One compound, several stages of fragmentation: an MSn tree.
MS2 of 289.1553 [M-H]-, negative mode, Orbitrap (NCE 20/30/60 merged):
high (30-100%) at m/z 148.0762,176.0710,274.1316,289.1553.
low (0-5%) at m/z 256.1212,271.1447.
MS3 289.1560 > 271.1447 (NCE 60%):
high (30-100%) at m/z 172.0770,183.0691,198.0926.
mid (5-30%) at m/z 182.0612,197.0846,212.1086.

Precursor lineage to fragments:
C16H21N2O3- -(H2O)-> C16H19N2O2-
formula: C16H22N2O3
smiles: N(C(=O)C1CCCC(=O)N1)c1c(C)cc(OC)c(C)c1C
